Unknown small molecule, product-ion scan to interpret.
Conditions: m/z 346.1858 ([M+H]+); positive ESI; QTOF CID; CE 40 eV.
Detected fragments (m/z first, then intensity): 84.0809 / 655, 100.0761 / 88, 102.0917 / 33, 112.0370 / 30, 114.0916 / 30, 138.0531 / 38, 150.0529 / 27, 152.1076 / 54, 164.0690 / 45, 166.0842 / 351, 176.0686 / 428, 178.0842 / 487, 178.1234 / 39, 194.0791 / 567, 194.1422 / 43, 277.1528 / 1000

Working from [M+H]+: M = 346.1858 - 1.0073 = 345.1785 Da.
Candidates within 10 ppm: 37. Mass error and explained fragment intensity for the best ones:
C15H22F3N5O +2.5 ppm, 100%
C17H31NO2S2 -3.2 ppm, 98%
C17H23N5O3 -4.5 ppm, 100%
Product-ion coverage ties C15H22F3N5O with C17H23N5O3; formula assigned as C15H22F3N5O (+2.5 ppm, RDBE 6).
The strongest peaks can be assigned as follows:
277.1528 C13H20F3N2O+, loss of C2H3N3
194.0791 C8H11F3NO+, loss of C7H12N4
178.0842 C8H11F3N+, loss of C7H12N4O
176.0686 C8H9F3N+, loss of C7H14N4O
166.0842 C7H11F3N+, loss of C8H12N4O
100.0761 C5H10NO+, loss of C10H13F3N4
84.0809 C5H10N+, loss of C10H13F3N4O; tetrahydropyridinium (piperidine type)
Putative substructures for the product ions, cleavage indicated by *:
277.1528 *CC1CCCN1C(=O)C1CCN(CC(F)(F)F)CC1
194.0791 *C(=O)C1CCN(CC(F)(F)F)CC1
166.0842 *C1CCN(CC(F)(F)F)CC1
100.0761 *C(=O)N1CCCC1*
The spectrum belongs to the C15H22F3N5O compound O=C(C1CCN(CC(F)(F)F)CC1)N1CCCC1Cn1ccnn1.
